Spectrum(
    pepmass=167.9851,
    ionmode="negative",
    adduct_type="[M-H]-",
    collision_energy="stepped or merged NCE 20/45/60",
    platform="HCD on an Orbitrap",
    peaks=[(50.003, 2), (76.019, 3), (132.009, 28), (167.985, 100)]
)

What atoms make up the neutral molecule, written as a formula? C7H4ClNO2. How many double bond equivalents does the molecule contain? 6. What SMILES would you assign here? O=c1[nH]c2cc(Cl)ccc2o1. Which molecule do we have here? chlorzoxazone.
